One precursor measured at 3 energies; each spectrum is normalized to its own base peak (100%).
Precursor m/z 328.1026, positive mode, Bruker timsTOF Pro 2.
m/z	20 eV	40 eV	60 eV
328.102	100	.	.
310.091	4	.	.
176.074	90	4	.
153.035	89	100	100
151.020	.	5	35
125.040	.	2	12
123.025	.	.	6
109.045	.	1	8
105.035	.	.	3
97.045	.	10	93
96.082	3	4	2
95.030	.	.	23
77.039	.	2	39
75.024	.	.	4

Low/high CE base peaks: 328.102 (C15H19FNO4S+) / 153.035 (C8H6FO2+).
Adduct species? [M+H]+
Main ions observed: 176.074 C7H14NO2S+; 153.035 C8H6FO2+; 151.020 C8H4FO2+; 125.040 C7H6FO+; 97.045 C6H6F+; 95.030 C6H4F+
Formula: C15H18FNO4S
SMILES: C=CCN(Cc1ccc(F)cc1C(=O)O)C1CCS(=O)(=O)C1
